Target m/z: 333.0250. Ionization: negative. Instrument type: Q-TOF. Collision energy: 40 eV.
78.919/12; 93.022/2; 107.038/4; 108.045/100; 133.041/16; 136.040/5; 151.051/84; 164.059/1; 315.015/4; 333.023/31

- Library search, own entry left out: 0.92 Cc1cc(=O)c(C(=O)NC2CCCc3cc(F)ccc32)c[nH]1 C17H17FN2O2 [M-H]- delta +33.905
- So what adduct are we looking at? [M-H]-
- Neutral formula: C15H15BrN2O2
- Which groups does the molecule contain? amide; benzene ring; pyridine; aryl bromide
- Substance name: N-[(4-bromo-2-methylphenyl)methyl]-6-methyl-4-oxo-1,4-dihydropyridine-3-carboxamide
- SMILES: Cc1cc(=O)c(C(=O)NCc2ccc(Br)cc2C)c[nH]1
